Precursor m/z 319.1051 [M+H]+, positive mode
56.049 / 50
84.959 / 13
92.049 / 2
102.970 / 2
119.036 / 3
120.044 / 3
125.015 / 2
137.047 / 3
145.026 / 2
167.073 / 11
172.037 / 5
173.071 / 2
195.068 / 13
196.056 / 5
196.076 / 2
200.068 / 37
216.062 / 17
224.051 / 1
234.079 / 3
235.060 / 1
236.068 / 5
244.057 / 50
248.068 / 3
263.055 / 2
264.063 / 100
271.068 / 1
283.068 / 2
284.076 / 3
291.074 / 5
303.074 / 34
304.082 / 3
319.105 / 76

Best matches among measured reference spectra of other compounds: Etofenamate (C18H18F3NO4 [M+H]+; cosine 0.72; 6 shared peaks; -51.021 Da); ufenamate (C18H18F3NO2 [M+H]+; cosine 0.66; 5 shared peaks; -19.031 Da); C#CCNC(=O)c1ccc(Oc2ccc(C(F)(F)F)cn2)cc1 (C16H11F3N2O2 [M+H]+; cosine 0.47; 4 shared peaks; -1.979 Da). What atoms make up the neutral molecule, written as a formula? C17H13F3N2O. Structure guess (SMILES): CCc1nc(=O)c2ccccc2n1-c1cccc(C(F)(F)F)c1. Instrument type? Orbitrap ID-X. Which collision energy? NCE 60%.
